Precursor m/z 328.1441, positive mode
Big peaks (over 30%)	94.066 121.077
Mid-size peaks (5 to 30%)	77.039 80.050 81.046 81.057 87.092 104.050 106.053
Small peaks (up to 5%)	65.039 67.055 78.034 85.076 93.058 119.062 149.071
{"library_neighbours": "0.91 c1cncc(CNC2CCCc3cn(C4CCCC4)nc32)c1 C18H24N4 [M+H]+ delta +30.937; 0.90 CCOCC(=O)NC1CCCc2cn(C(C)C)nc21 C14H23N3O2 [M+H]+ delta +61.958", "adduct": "[M+H]+", "formula": "C13H21N5O3S", "smiles": "O=S(=O)(NC)N1CCN(C(=O)C2CCc3cn[nH]c3C2)CC1", "instrument": "Bruker timsTOF Pro 2", "collision_energy": "60 eV", "ccs": "165.3"}
